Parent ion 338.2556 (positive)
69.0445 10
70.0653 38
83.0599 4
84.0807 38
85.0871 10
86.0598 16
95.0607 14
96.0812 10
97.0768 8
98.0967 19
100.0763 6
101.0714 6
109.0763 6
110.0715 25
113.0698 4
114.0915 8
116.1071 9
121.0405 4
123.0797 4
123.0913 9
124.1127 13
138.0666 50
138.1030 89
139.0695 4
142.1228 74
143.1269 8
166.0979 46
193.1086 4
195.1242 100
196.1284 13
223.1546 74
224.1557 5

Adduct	[M+H]+
Formula	C17H31N5O2
Rdbe	5
Groups	tertiary amine; urea; morpholine; pyrazole
Smiles	CCn1nc(C)c(NC(=O)N(C)CCN2CC(C)OC(C)C2)c1C
Instrument	Bruker timsTOF Pro 2
Collision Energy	60 eV
Ccs	186.1
